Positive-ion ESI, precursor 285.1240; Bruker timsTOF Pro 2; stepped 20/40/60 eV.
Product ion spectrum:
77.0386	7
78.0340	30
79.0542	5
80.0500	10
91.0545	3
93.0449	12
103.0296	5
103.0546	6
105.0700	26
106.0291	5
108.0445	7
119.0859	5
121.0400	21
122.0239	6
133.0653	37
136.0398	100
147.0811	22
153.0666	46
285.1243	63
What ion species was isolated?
[M+H]+
Mass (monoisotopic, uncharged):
284.1161
What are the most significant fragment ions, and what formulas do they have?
153.0666 C7H9N2O2+; 136.0398 C7H6NO2+; 133.0653 C9H9O+; 121.0400 C6H5N2O+; 105.0700 C8H9+; 93.0449 C5H5N2+; 80.0500 C5H6N+; 78.0340 C5H4N+
What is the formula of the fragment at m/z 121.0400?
C6H5N2O+
Loss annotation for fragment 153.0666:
C9H8O
Structurally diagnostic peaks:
77.0386 = phenyl
What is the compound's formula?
C16H16N2O3
Total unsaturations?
10
SMILES:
COc1ncccc1C(=O)NC1CCOc2ccccc21
Record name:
N-(3,4-dihydro-2H-1-benzopyran-4-yl)-2-methoxypyridine-3-carboxamide
